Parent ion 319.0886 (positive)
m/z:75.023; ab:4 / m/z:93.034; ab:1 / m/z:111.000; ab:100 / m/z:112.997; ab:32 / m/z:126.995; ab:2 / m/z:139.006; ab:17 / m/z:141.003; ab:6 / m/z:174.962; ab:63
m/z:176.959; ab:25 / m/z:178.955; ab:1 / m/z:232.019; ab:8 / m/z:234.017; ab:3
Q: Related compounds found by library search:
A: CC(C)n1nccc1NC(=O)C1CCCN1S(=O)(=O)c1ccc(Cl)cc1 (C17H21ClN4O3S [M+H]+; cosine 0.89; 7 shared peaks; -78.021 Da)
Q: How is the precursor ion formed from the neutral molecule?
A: [M+H]+
Q: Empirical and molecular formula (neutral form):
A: C13H19ClN2O3S
Q: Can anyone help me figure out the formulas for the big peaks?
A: 232.019 C9H11ClNO2S+; 174.962 C6H4ClO2S+; 111.000 C6H4Cl+; 75.023 C6H3+
Q: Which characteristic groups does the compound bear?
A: amide, sulfonamide, benzene ring, aryl chloride
Q: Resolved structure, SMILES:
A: CCN(CC(=O)NC(C)C)S(=O)(=O)c1ccccc1Cl
Q: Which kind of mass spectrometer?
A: Bruker timsTOF Pro 2
Q: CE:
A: 40 eV
Q: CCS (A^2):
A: 166.8
